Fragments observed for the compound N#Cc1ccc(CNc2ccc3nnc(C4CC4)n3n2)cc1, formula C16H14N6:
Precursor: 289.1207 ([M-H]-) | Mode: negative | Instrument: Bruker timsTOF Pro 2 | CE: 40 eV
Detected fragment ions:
159.0676/100 [C8H7N4-]|132.0565/34|102.0357/32 [C7H4N-]|89.0148/13|78.0233/4|130.0528/2 [C8H6N2-]
